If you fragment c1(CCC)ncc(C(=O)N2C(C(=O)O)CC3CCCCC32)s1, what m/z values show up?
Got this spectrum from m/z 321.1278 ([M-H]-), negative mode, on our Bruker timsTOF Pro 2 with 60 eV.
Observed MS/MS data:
65.9974 / 15, 108.0453 / 3, 124.9935 / 26, 126.0379 / 13, 126.0417 / 3, 136.1139 / 9, 137.0292 / 3, 139.0099 / 3, 148.0778 / 5, 165.0253 / 17, 176.1068 / 5, 180.0860 / 9, 208.0800 / 100, 228.1239 / 3
